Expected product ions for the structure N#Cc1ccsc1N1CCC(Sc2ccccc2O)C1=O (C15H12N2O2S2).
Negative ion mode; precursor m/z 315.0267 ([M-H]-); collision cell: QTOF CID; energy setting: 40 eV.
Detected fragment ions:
strong (>30%): 123.9984 125.0066
medium (5-30%): 93.0341 121.9941
weak (<5%): 96.0031 97.0106 164.0179
CCS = 178.6
